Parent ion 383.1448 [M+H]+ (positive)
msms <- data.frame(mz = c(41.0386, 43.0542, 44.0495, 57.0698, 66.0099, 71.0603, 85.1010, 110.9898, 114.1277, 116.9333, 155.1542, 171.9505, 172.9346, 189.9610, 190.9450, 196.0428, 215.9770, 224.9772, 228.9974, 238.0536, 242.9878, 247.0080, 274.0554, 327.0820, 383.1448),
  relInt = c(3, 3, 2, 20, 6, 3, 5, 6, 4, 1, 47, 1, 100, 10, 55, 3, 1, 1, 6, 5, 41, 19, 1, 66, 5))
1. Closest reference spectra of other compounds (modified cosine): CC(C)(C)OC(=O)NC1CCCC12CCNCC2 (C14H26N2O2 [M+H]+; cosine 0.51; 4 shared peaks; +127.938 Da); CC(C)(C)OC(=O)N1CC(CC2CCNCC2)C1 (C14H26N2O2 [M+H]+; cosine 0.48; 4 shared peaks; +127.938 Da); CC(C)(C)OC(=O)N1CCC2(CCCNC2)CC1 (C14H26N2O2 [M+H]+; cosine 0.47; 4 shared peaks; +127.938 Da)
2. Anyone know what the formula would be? C17H27BrN4O
3. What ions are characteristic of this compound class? 57.0698 = butyl cation
4. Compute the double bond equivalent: 6
5. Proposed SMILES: CCC(CC)CN(CCC#N)C(=O)c1nn(C(C)(C)C)cc1Br
6. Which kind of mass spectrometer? Orbitrap ID-X
7. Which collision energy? stepped or merged NCE 20/30/60
